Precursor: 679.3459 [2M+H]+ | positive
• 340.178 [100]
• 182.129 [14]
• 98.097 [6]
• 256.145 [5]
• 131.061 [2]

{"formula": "C18H21N5O2", "precursor_ion": "C36H43N10O4+", "smiles": "Cc1nc(C2CCCCCN2C(=O)Cc2c[nH]c3ncccc23)no1", "instrument": "Bruker timsTOF Pro 2", "collision_energy": "40 eV", "ccs": "255.6"}
